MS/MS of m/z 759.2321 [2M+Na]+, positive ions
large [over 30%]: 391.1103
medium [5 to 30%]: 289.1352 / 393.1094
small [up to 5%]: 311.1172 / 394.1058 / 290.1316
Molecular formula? C17H21FN2O4S. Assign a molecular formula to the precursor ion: C34H42F2N4NaO8S2+. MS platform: Bruker timsTOF Pro 2. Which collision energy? 20/40/60 eV combined. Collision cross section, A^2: 262.4.
